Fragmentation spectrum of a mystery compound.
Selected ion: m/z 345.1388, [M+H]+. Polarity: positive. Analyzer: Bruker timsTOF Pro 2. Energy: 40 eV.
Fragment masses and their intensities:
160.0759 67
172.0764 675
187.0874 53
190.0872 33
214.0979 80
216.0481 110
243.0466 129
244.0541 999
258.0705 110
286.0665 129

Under [M+H]+, neutral M equals 345.1388 - 1.0073 = 344.1315 Da.
72 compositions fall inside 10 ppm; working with C17H20N4O2S (+2.4 ppm; RDBE 10).
Peak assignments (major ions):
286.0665 C14H12N3O2S+, loss of C3H9N
258.0705 C13H12N3OS+, loss of C4H9NO
244.0541 C12H10N3OS+, loss of C5H11NO
214.0979 C12H12N3O+, loss of C5H9NOS
Candidate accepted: COc1ccc2c(C)cc3nnc(SCC(=O)NC(C)C)n3c2c1, C17H20N4O2S.
